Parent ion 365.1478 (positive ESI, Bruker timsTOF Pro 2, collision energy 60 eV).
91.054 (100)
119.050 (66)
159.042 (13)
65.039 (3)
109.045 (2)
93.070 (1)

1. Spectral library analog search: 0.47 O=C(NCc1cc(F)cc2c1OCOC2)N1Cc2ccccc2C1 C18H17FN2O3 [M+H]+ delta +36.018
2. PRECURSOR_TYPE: [M+H]+
3. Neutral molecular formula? C19H19F3N2O2
4. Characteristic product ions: 91.054 = benzyl/tropylium
5. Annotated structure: Cc1cccc(C(=O)NCCC(=O)NCc2cccc(C(F)(F)F)c2)c1
6. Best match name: 3-[(3-methylphenyl)formamido]-N-{[3-(trifluoromethyl)phenyl]methyl}propanamide
